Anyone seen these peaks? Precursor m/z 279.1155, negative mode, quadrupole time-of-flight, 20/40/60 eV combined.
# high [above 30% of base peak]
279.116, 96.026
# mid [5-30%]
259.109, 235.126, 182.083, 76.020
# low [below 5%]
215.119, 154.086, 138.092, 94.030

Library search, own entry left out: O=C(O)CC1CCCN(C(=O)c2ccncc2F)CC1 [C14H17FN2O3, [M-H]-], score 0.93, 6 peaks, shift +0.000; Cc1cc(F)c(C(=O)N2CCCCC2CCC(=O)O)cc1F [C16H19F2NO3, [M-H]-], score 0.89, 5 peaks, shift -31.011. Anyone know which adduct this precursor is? [M-H]-. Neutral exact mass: 280.1223. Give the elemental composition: C14H17FN2O3. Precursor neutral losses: FH (hydrogen fluoride) to 259.109, CO2 (carbon dioxide) to 235.126. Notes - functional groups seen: carboxylic acid, amide, pyridine, piperidine, aryl fluoride. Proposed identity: 3-[1-(3-fluoropyridine-4-carbonyl)piperidin-2-yl]propanoic acid. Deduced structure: C1CCN(C(=O)c2ccncc2F)C(CCC(=O)O)C1.
